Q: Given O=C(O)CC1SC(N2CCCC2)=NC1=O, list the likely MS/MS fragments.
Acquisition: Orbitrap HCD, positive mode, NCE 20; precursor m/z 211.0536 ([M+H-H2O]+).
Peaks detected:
mass_to_charge <- c(79.021, 97.076, 114.037, 183.058, 211.053)
int <- c(6, 24, 16, 51, 100)
